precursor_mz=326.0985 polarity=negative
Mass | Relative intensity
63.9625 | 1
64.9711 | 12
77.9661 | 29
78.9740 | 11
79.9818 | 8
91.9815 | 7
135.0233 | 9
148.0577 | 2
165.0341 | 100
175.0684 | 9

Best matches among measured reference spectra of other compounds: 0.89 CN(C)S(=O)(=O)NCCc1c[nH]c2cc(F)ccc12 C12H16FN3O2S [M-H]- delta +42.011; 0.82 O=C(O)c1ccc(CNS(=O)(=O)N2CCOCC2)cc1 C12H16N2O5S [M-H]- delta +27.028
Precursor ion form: [M-H]-
Assigned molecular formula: C14H18FN3O3S
Predicted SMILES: O=S(=O)(NCCc1c[nH]c2cc(F)ccc12)N1CCOCC1
Instrument: Bruker timsTOF Pro 2
Energy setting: 40 eV
CCS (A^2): 164.8
